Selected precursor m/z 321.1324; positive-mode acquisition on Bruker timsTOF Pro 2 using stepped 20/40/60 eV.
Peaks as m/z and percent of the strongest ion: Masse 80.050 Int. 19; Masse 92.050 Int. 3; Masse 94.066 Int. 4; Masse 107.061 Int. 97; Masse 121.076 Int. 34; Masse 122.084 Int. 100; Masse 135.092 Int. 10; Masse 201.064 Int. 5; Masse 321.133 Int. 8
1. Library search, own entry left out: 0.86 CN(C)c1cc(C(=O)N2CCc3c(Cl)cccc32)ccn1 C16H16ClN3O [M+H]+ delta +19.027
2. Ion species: [M+H]+
3. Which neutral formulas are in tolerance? C16H15F3N4 (+0.8 ppm), C13H16F4N4O (-2.8 ppm), C13H24N2O3S2 (+7.2 ppm), C10H18ClFN8O (-7.8 ppm), C12H22Cl2N6 (-9.9 ppm); 55 CHNOPSFCl formulas within 10 ppm
4. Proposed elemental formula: C16H15F3N4
5. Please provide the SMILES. CN(Cc1ccncc1)Cc1nc2cc(C(F)(F)F)ccc2[nH]1
